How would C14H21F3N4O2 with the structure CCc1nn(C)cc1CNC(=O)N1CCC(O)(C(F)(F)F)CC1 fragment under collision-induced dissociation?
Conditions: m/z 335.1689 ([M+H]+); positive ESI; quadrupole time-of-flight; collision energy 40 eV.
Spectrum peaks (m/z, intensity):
productMz: 83.0607, I: 2, ion: C4H7N2+
productMz: 95.0607, I: 4, ion: C5H7N2+
productMz: 109.0764, I: 5, ion: C6H9N2+
productMz: 111.0920, I: 18, ion: C6H11N2+
productMz: 123.0919, I: 59, ion: C7H11N2+
productMz: 149.0718, I: 2
productMz: 166.0980, I: 100, ion: C8H12N3O+
productMz: 196.0585, I: 8, ion: C7H9F3NO2+
CCS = 180.1
